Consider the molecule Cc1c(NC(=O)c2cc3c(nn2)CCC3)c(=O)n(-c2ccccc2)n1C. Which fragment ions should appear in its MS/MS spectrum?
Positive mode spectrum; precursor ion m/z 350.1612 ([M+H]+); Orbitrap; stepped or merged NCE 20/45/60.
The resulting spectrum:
	56.0493 <186>
	65.0384 <27>
	83.0601 <122> C4H7N2+
	92.0492 <326>
	104.0492 <26> C7H6N+
	119.0601 <363> C7H7N2+
	121.0758 <82> C7H9N2+
	137.0707 <51>
	165.0656 <596>
	186.1027 <38> C11H12N3+
	200.0816 <47> C11H10N3O+
	229.1085 <171>
	230.0924 <62> C12H12N3O2+
	332.1507 <29> C19H18N5O+
	350.1610 <999> C19H20N5O2+
